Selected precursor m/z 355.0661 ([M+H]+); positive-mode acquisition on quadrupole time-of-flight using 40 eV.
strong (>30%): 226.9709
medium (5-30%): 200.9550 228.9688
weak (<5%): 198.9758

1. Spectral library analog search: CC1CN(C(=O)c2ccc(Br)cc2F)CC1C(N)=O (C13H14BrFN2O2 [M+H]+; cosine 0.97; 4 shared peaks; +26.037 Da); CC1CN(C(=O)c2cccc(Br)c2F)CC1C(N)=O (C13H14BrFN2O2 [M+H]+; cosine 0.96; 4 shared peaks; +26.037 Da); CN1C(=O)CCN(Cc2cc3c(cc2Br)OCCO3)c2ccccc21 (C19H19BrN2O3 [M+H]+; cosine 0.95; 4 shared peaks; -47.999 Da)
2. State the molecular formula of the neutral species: C15H19BrN2O3
3. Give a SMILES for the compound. c12cc(CN3CCNC(=O)CC3C)c(Br)cc1OCCO2
